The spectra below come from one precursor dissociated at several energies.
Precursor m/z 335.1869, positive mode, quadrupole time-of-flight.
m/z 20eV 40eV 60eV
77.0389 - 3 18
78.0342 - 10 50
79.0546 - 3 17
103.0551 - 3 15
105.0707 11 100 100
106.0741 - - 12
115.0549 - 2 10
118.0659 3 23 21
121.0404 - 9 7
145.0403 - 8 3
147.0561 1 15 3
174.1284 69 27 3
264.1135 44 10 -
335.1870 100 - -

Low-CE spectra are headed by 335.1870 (C20H23N4O+); high-CE spectra are headed by 105.0707 (C8H9+).
What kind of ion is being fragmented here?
[M+H]+
Proposed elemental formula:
C20H22N4O
Chemical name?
2-[({2-[(pyrrolidin-1-yl)methyl]phenyl}methyl)amino]-4H-pyrido[1,2-a]pyrimidin-4-one
Structure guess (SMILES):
c1ccc(CN2CCCC2)c(CNc2cc(=O)n3ccccc3n2)c1
